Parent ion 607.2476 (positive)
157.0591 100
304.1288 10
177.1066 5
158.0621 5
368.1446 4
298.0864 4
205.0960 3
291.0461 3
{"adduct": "[2M+H]+", "neutral_mass": "303.1195", "formula": "C13H16F3N3O2", "fragments": "157.0591 C4H8F3N2O+", "rdbe": "6", "smiles": "O=C(CNC(=O)NCCc1ccccc1)NCC(F)(F)F", "name": "2-{[(2-phenylethyl)carbamoyl]amino}-N-(2,2,2-trifluoroethyl)acetamide", "instrument": "Bruker timsTOF Pro 2", "collision_energy": "40 eV", "ccs": "226.8"}
